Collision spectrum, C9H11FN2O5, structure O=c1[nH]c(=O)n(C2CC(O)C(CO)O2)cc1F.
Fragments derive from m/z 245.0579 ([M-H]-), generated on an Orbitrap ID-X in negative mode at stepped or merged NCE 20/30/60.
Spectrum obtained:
245.057=0.423; 197.036=0.075; 180.989=0.023; 155.026=1.000; 134.025=0.081; 129.010=0.145; 113.015=0.038; 112.020=0.089; 106.029=0.022; 41.998=0.635
